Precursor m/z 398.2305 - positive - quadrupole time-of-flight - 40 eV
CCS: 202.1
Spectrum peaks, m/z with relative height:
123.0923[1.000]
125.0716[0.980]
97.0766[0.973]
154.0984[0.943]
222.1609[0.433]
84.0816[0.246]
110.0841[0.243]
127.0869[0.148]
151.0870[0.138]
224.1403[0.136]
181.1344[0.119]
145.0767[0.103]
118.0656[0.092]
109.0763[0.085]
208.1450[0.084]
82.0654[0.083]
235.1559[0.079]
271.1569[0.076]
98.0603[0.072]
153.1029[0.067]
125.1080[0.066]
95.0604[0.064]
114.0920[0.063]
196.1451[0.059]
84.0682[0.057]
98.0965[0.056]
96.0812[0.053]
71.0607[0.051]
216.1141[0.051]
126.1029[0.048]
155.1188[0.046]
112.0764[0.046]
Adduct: [M+H]+
Formula: C20H27N7O2
Smiles: Cc1ccc(-c2nnn(CC(=O)N3CCN(CC(=O)N4CCCC4)CC3)n2)cc1
